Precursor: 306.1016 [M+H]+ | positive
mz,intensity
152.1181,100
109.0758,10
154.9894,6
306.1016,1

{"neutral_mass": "305.0931", "formula": "C15H16ClN3O2", "precursor_ion": "C15H17ClN3O2+", "fragments": "154.9894 C7H4ClO2+, 152.1181 C8H14N3+, 109.0758 C6H9N2+", "smiles": "Clc1ccc(C(=O)N2CCCc3c(cnn3C)C2)c(O)c1", "instrument": "Orbitrap ID-X", "collision_energy": "NCE 30%"}
